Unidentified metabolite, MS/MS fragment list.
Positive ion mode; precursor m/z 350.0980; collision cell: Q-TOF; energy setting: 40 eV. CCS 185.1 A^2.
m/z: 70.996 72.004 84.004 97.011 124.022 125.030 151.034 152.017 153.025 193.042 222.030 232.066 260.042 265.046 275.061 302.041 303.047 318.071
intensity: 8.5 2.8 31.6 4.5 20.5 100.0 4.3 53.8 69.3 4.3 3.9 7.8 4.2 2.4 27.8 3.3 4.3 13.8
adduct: [M+H]+
precursor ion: C16H17FN3O3S+
fragments: 318.071 C15H13FN3O2S+, 302.041 C14H9FN3O2S+, 193.042 C9H6FN2O2+
neutral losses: CH4O (methanol) to 318.071
formula: C16H16FN3O3S
groups: methoxy, benzene ring, thiazole, aryl fluoride
smiles: COc1cc(-c2noc(-c3sc(C(C)OC)nc3C)n2)ccc1F
